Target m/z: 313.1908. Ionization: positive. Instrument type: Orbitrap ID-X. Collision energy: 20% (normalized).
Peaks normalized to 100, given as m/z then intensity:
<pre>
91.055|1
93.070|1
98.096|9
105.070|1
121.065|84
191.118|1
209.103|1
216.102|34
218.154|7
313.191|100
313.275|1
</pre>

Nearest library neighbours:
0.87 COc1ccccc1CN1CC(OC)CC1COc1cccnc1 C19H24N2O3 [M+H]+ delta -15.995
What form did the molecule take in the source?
[M+H]+
Formula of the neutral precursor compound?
C19H24N2O2
Report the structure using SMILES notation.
COc1ccccc1CN1CCCC(COc2ccncc2)C1
